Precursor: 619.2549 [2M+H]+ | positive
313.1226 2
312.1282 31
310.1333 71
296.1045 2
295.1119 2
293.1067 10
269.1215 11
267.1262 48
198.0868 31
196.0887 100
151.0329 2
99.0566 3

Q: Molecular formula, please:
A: C15H20ClN3O2
Q: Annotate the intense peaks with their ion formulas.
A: 267.1262 C14H20ClN2O+; 196.0887 C11H15ClN+
Q: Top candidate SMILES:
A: C1CCCN(C(=O)C(C)NC(N)=O)C1c1cccc(Cl)c1
Q: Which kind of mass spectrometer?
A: Bruker timsTOF Pro 2
Q: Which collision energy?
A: 20/40/60 eV combined
Q: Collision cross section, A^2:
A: 230.9
